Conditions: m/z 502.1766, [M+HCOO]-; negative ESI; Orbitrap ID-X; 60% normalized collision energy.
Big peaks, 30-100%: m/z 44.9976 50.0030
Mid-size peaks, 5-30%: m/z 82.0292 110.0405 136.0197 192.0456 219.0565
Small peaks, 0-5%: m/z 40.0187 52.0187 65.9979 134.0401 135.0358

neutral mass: 457.1802
precursor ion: C28H25FN3O5-
fragments: 52.0187 C3H2N-, 50.0030 C3N-, 40.0187 C2H2N-
formula: C27H24FN3O3
rdbe: 17
groups: amide, methoxy, benzene ring, aryl fluoride
smiles: COc1cc(=O)n(-c2ccc(F)cc2)nc1C(=O)NCCC(c1ccccc1)c1ccccc1
